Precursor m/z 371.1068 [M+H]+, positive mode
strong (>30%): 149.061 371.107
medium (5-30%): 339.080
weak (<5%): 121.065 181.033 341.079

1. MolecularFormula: C19H18N2O4S
2. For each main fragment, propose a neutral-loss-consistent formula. 339.080 C18H15N2O3S+, 149.061 C9H9O2+, 121.065 C8H9O+
3. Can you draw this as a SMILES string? CCOc1ccccc1-c1nnc(SCc2ccc(C(=O)OC)cc2)o1
4. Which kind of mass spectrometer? Bruker timsTOF Pro 2
5. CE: 20 eV
6. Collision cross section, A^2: 185.3
